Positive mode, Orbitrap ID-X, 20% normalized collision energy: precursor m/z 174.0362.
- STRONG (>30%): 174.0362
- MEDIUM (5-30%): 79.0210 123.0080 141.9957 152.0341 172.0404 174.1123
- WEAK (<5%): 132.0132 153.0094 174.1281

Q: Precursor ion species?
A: [M+H]+
Q: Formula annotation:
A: C7H5F2NO2
Q: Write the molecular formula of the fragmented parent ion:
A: C7H6F2NO2+
